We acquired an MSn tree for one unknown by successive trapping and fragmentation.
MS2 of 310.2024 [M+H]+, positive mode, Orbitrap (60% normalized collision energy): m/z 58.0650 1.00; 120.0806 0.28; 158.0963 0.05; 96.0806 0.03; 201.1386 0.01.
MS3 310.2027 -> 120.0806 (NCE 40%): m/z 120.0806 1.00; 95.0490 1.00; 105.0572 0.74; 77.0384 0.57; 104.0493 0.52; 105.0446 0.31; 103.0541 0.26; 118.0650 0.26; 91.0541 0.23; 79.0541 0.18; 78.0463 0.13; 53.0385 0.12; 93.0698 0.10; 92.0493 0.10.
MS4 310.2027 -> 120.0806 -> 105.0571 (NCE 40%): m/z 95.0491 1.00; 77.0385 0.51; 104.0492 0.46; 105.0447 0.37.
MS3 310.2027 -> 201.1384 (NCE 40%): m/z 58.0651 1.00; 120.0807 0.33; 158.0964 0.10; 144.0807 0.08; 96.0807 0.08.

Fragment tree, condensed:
C18H24N5+ -(C10H14N4)-> C8H10N+ -(CH3)-> C7H7N+
C18H24N5+ -(C5H7N3)-> C13H17N2+
1. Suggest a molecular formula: C18H23N5
2. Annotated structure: c1ccc(N2CC3CN(Cc4nnc5n4CCC5)CC3C2)cc1
3. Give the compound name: 2-phenyl-5-({5H,6H,7H-pyrrolo[2,1-c][1,2,4]triazol-3-yl}methyl)-octahydropyrrolo[3,4-c]pyrrole
